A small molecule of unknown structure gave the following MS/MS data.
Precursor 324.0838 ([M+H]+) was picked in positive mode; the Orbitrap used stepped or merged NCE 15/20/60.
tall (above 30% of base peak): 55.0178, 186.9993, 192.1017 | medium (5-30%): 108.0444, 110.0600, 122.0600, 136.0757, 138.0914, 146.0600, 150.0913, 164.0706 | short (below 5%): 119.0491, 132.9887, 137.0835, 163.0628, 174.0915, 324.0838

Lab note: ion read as [M+H]+, so M = 324.0838 - 1.0073 = 323.0765 Da.
Mass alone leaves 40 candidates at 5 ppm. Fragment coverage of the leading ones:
C14H17N3O2S2 +0.9 ppm, 100%
C10H13F3N5O2P +1.9 ppm, 100%
C13H19ClFNO3S +2.2 ppm, 96%
C11H18FN3O3S2 -2.6 ppm, 96%
C12H19FNO4PS +2.7 ppm, 99%
Candidate C14H17N3O2S2 preferred (+0.9 ppm, RDBE 8); candidates such as C10H13F3N5O2P achieve the same coverage only with more heteroatom kinds.
Major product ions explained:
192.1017 C11H14NO2+, loss of C3H4N2S2
186.9993 C6H7N2OS2+, loss of C8H11NO
164.0706 C9H10NO2+, loss of C5H8N2S2
122.0600 C7H8NO+, loss of C7H10N2OS2
55.0178 C3H3O+, loss of C11H15N3OS2
Fragment-to-structure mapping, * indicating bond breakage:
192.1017 *CCC(=O)Nc1ccc(OCC)cc1
186.9993 *C(=O)CCSc1nnc(C)s1
164.0706 *C(=O)Nc1ccc(OCC)cc1
122.0600 *COc1ccc(N*)cc1
Conclusion: N-(4-ethoxyphenyl)-3-[(5-methyl-1,3,4-thiadiazol-2-yl)sulfanyl]propanamide, C14H17N3O2S2, CCOc1ccc(NC(=O)CCSc2nnc(C)s2)cc1.
